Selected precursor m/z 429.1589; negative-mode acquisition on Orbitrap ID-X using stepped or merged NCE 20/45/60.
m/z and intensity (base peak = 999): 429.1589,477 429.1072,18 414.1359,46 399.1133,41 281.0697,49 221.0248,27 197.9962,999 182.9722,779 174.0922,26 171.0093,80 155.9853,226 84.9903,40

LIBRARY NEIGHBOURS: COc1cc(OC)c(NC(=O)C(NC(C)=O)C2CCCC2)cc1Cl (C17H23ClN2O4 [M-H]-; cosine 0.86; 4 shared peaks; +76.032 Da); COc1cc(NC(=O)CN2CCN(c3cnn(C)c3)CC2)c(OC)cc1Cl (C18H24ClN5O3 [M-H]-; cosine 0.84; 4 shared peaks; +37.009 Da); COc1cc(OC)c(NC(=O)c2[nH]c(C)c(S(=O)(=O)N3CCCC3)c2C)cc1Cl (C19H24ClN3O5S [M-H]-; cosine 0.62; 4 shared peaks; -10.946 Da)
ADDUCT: [M-H]-
FORMULA: C23H27ClN2O4
FRAGMENTS: 414.1359 C22H23ClN2O4-; 399.1133 C21H20ClN2O4-; 281.0697 C13H14ClN2O3-; 197.9962 C8H5ClNO3-
RDBE: 11
SMILES: COc1cc(OC)c(NC(=O)C2CCCN(C(=O)c3cc(C)cc(C)c3)C2)cc1Cl
NAME: N-(5-chloro-2,4-dimethoxyphenyl)-1-(3,5-dimethylbenzoyl)piperidine-3-carboxamide
